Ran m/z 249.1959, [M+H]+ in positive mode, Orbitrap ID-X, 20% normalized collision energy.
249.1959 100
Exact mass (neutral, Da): 248.1889. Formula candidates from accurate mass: C15H24N2O (-1.0 ppm). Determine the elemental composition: C15H24N2O. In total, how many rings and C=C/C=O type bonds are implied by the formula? 5.
